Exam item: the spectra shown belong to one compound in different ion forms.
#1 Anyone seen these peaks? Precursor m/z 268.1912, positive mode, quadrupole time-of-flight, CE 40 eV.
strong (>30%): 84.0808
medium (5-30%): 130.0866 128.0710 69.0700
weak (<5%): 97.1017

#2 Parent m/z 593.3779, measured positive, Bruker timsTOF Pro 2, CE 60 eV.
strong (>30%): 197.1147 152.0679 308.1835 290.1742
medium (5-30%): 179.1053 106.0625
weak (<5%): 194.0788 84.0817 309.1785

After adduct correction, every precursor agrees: 285.1945 from 268.1912 as [M+H-H2O]+, 285.1943 from 593.3779 as [2M+Na]+.
Question: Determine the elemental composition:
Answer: C15H27NO4
Question: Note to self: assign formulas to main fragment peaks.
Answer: from the [M+H-H2O]+ precursor, 130.0866 C6H12NO2+; 128.0710 C6H10NO2+; 97.1017 C7H13+; 84.0808 C5H10N+; 69.0700 C5H9+
Question: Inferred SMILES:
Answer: CCCC(O)(CCC)CC(=O)N1CCCCC1C(=O)O
